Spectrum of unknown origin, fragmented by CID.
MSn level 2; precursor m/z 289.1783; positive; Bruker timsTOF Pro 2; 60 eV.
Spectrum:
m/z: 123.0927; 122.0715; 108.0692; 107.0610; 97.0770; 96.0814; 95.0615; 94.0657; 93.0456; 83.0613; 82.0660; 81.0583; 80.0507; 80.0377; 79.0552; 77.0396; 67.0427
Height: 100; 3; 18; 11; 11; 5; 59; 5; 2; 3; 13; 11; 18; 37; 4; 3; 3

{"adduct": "[M+H]+", "formula": "C14H20N6O", "smiles": "Cc1c(C(C)NC(=O)c2cnc(N(C)C)cn2)cnn1C"}
